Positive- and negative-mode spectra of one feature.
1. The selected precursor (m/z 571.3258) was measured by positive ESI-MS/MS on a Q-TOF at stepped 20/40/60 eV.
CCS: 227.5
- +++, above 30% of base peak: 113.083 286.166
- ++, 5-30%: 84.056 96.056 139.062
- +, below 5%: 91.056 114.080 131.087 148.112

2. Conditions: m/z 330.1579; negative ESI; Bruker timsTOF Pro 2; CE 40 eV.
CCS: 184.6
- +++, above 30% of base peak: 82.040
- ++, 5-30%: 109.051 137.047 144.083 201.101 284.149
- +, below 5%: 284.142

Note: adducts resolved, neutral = 285.1593 from 571.3258 as [2M+H]+, 285.1597 from 330.1579 as [M+HCOO]-.
{"formula": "C15H19N5O", "fragments": "from the [2M+H]+ precursor, 286.166 C15H20N5O+, 139.062 C5H7N4O+, 113.083 C4H9N4+, 96.056 C4H6N3+, 84.056 C3H6N3+", "smiles": "Cn1ncnc1CNC(=O)NC1CC(c2ccccc2)C1"}
